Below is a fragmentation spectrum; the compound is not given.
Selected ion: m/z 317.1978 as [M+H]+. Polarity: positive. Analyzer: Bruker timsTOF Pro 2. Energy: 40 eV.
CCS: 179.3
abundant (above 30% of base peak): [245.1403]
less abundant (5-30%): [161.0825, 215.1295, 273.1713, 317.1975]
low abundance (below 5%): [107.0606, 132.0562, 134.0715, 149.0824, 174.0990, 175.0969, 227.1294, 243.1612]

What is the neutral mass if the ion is [M+H]+? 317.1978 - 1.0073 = 316.1905 Da.
Note: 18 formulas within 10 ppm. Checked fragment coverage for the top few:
C17H24N4O2 +1.9 ppm, 99%
C15H29N2O3P -3.3 ppm, 99%
C16H29ClN2O2 -3.9 ppm, 97%
C16H28O6 +6.1 ppm, 96%
Result: C17H24N4O2 (+1.9 ppm, RDBE 8). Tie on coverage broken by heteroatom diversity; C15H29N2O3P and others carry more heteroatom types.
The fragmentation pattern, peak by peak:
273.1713 C15H21N4O+, loss of C2H4O
245.1403 C13H17N4O+, loss of C4H8O
215.1295 C12H15N4+, loss of C5H10O2
161.0825 C8H9N4+, loss of C9H16O2
134.0715 C7H8N3+, loss of C10H17NO2
Putative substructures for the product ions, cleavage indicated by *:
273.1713 *C1CC(O)C12CCN(c1nc(C)nc3[nH]ccc13)CC2
245.1403 *C(O)C1(*)CCN(c2nc(C)nc3[nH]ccc23)CC1
215.1295 *C1(*)CCN(c2nc(C)nc3[nH]ccc23)CC1
134.0715 *c1nc(C)nc2[nH]ccc12
ID: CCOC1CC(O)C12CCN(c1nc(C)nc3[nH]ccc13)CC2  FORMULA: C17H24N4O2
